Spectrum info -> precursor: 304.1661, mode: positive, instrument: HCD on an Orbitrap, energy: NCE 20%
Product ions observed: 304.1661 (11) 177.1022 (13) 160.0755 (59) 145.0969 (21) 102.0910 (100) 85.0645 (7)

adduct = [M+H]+
formula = C16H21N3O3
groups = lactam, urea, benzene ring
smiles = c1cccc(N2CC(NC(=O)NCC3CCCO3)CC2=O)c1
